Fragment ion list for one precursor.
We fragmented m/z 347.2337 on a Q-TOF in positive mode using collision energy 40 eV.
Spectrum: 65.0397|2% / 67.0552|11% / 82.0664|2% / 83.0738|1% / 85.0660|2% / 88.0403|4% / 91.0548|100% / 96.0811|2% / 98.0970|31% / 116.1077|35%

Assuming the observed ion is [M+H]+, M is 347.2337 - 1.0073 = 346.2264 Da.
Candidate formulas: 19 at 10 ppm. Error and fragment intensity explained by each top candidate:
C17H31FN2O4 -1.0 ppm, 100%
C20H30N2O3 +2.3 ppm, 100%
C14H31N6O2P +5.2 ppm, 100%
C13H27FN8O2 +6.7 ppm, 100%
Tie-break: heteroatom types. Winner C20H30N2O3 (+2.3 ppm, RDBE 7); runner-up C17H31FN2O4 needs more element kinds.
Main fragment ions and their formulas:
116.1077 C6H14NO+, loss of C14H17NO2
98.0970 C6H12N+, loss of C14H19NO3
91.0548 C7H7+, loss of C13H24N2O3; benzyl/tropylium
67.0552 C5H7+, loss of C15H24N2O3
Pretty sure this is CN(CC1CC(O)C1)C(=O)NC1CC(OCc2ccccc2)C1(C)C - formula checks out as C20H30N2O3.
